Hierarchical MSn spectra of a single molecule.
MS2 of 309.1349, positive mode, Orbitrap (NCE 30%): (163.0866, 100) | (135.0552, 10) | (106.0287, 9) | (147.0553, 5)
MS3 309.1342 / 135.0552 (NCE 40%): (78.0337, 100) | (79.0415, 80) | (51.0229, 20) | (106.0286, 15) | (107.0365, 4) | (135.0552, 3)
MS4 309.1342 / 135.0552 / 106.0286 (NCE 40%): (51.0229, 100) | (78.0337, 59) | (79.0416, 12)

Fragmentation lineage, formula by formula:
C17H17N4O2+, minus C10H10N2O gives C7H7N2O+, minus CH3N gives C6H4NO+
Which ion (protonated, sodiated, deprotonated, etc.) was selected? [M+H]+
Give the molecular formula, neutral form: C17H16N4O2
Which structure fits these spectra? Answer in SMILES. c1ccc2c(=O)n(CCCNC(=O)c3ccncc3)cnc2c1
